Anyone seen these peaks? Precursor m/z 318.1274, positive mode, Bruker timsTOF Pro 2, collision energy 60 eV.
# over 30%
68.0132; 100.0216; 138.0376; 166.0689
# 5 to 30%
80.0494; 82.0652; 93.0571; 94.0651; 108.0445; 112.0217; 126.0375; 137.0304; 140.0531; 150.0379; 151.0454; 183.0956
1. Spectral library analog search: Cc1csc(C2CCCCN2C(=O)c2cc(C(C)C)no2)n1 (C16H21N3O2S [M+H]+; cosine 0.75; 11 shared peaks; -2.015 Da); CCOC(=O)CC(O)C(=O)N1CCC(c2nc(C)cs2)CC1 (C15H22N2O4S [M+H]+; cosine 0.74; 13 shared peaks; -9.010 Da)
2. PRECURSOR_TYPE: [M+H]+
3. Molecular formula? C16H19N3O2S
4. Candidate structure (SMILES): Cc1csc(C2CCN(C(=O)c3conc3C3CC3)CC2)n1
5. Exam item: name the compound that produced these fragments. 1-(3-cyclopropyl-1,2-oxazole-4-carbonyl)-4-(4-methyl-1,3-thiazol-2-yl)piperidine
